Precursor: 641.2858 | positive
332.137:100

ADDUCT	[2M+Na]+
FORMULA	C18H19N3O2
FRAGMENTS	332.137 C18H19N3NaO2+
INSTRUMENT	Bruker timsTOF Pro 2
COLLISION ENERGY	40 eV
CCS	266.9
